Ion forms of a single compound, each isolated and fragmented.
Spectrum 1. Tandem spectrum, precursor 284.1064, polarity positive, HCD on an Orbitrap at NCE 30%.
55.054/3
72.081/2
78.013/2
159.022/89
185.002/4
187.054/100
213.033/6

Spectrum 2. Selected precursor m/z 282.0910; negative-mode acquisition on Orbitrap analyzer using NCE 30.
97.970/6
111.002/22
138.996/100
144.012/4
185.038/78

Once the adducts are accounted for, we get 283.0991 from 284.1064 as [M+H]+, 283.0983 from 282.0910 as [M-H]-.
Formula	C12H17N3O3S
Fragments	from the [M+H]+ precursor, 213.033 C8H9N2O3S+; 187.054 C7H11N2O2S+; 185.002 C6H5N2O3S+; 159.022 C5H7N2O2S+
Smiles	CCOC(=O)c1sc(NC(=O)NCC2CC2)nc1C
